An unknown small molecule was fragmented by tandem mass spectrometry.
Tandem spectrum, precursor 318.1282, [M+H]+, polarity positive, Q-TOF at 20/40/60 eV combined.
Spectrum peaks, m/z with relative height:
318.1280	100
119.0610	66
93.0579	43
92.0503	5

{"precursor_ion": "C16H20N3O2S+", "formula": "C16H19N3O2S", "groups": "aniline nitrogen; sulfonamide; pyridine", "smiles": "CC(C)(C)c1ccc(S(=O)(=O)N2CCc3cnccc32)cn1"}
